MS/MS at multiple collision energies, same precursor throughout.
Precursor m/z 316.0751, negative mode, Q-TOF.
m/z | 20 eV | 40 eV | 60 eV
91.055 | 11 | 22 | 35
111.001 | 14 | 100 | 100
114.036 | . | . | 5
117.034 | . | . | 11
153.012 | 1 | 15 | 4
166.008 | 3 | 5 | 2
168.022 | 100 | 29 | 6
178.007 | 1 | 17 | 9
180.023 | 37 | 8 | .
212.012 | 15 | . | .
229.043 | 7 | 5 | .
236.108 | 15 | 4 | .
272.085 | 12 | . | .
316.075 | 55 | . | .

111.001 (C6H4Cl-) becomes the base peak at high energy, while 168.022 (C8H7ClNO-) holds that role at low energy.
ADDUCT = [M-H]-
FORMULA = C17H16ClNO3
SMILES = O=C(O)CN(CCc1ccccc1)C(=O)c1ccc(Cl)cc1
NAME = 2-[1-(4-chlorophenyl)-N-(2-phenylethyl)formamido]acetic acid
